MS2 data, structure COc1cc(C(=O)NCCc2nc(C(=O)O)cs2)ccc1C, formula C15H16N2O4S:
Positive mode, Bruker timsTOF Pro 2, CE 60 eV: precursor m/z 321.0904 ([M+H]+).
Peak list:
Intense [> 30 %]: 91.0547 [C7H7+]	138.0013 [C6H4NOS+] | Moderate [5–30 %]: 77.0392 [C6H5+]	106.0419 [C7H6O+]	121.0652 [C8H9O+]	110.0065 [C5H4NS+]	149.0615	105.0340 [C7H5O+] | Faint [≤ 5 %]: 108.0577 [C7H8O+]	93.0706 [C7H9+]	65.0392
